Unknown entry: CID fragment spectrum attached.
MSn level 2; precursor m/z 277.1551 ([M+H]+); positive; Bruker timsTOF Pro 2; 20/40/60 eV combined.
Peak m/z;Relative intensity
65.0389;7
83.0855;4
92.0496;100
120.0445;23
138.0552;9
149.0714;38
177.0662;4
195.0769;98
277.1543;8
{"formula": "C15H20N2O3", "groups": "carboxylic acid, amide, pyridine", "smiles": "Cc1cccc(C(=O)N(CC(=O)O)C2CCCCC2)n1", "name": "2-[N-cyclohexyl-1-(6-methylpyridin-2-yl)formamido]acetic acid"}
